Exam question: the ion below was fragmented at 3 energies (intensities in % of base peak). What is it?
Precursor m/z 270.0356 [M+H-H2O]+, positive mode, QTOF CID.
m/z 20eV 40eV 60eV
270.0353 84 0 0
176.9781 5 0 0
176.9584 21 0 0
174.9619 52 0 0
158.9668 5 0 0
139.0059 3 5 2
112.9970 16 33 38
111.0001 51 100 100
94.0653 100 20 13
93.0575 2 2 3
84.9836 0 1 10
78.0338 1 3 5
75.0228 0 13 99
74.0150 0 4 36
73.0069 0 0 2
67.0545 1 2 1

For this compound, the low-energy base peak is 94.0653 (C6H8N+) and the high-energy base peak is 111.0001 (C6H4Cl+).
{"fragments": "174.9619 C6H4ClO2S+, 111.0001 C6H4Cl+, 94.0653 C6H8N+, 75.0228 C6H3+, 74.0150 C6H2+", "formula": "C12H14ClNO3S", "smiles": "O=S(=O)(c1cccc(Cl)c1)N1CC(O)C2(CC2)C1"}
